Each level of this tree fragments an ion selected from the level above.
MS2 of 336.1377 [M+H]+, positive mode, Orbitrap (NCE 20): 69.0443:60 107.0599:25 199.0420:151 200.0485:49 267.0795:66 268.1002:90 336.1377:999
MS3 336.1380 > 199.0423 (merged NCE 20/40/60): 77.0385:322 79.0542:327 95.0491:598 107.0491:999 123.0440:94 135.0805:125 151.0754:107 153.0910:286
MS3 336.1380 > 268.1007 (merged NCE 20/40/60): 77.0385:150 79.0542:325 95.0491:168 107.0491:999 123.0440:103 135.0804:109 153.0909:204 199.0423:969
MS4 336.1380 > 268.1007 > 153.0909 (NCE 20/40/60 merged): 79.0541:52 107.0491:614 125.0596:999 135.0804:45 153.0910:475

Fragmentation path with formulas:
C16H22N3O3S+ -(C7H11N3)-> C9H11O3S+
C16H22N3O3S+ -(C3H4N2)-> C13H18NO3S+
Top-ranked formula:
C16H21N3O3S
Structure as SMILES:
CCOc1ccc(S(=O)(=O)N2CCCC2c2ncc[nH]2)c(C)c1
